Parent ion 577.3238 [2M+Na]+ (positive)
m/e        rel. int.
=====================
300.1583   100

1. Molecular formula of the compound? C16H23NO3
2. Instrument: Bruker timsTOF Pro 2
3. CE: 20/40/60 eV combined
4. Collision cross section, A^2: 231.2
